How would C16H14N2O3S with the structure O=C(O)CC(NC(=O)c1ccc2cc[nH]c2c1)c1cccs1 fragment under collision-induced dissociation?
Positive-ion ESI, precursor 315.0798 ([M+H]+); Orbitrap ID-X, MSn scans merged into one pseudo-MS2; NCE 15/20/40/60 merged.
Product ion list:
m/z  相対強度 %  帰属
44.0131  17  CH2NO+
63.0229  15
89.0386  55
91.0542  58
113.0057  45
116.0495  32  C8H6N+
118.0651  100  C8H8N+
134.0602  31
144.0443  88  C9H6NO+
144.0557  18
155.0158  22  C7H7O2S+
161.0708  87  C9H9N2O+
